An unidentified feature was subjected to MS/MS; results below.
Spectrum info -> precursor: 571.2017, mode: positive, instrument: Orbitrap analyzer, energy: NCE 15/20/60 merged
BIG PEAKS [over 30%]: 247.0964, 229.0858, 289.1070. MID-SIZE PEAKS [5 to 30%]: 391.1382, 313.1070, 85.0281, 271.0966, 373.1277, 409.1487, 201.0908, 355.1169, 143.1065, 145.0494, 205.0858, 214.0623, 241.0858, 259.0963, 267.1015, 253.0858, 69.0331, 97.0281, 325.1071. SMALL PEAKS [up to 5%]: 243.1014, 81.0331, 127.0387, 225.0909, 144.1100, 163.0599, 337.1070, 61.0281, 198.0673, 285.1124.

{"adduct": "[M+H]+", "precursor_ion": "C26H35O14+", "fragments": "391.1382 C20H23O8+; 313.1070 C18H17O5+; 289.1070 C16H17O5+; 247.0964 C14H15O4+; 229.0858 C14H13O3+", "neutral_losses": "C6H12O6 (a hexose) to 391.1382", "formula": "C26H34O14", "rdbe": "10", "np_class": "Polyketides / Naphthalenes / Naphthalenes and derivatives", "groups": "ketone, phenol, alcohol, methoxy, glycoside, benzene ring", "smiles": "COc1cc(OC2OC(COC3OC(CO)C(O)C(O)C3O)C(O)C(O)C2O)c2c(O)c(C(C)=O)c(C)cc2c1", "name": "Torachrysone gentiobioside"}
